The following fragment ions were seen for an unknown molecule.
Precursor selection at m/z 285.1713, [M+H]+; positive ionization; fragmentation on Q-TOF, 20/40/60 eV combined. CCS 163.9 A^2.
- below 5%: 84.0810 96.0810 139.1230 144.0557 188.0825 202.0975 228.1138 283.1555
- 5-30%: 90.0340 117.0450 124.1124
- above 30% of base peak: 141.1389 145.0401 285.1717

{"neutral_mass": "284.1637", "fragments": "145.0401 C8H5N2O+, 141.1389 C8H17N2+, 124.1124 C8H14N+, 117.0450 C7H5N2+, 84.0810 C5H10N+", "formula": "C16H20N4O", "rdbe": "9", "smiles": "CC1CN2CCCC2CN1C(=O)c1c[nH]c2cccnc12"}
